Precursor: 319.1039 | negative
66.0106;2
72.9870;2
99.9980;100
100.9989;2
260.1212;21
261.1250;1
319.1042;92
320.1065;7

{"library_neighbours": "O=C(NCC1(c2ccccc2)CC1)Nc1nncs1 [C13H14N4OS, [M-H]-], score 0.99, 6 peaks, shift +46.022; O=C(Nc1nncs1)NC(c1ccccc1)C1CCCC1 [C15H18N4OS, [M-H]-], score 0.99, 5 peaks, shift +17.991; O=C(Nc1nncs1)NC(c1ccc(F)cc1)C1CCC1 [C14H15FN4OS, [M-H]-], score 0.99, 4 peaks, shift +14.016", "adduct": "[M-H]-", "formula": "C15H17FN4OS", "smiles": "C1CCCC1(CNC(=O)Nc1nncs1)c1ccc(F)cc1", "instrument": "Bruker timsTOF Pro 2", "collision_energy": "20/40/60 eV combined", "ccs": "177.6"}
